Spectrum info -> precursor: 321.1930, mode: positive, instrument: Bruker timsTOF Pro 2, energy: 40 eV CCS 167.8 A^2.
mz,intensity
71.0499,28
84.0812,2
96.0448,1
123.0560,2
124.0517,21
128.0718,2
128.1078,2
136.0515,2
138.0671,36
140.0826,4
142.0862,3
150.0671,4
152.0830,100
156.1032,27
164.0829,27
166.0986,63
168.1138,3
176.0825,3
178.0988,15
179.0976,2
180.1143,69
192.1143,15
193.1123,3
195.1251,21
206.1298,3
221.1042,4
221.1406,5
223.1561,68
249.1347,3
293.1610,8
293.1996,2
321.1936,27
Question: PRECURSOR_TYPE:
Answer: [M+H]+
Question: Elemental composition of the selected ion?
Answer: C16H25N4O3+
Question: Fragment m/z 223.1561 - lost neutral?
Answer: C5H6O2
Question: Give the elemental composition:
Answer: C16H24N4O3
Question: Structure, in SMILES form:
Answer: O1CCCC1C(=O)N1CCCN(c2nccc(OCC)n2)CC1
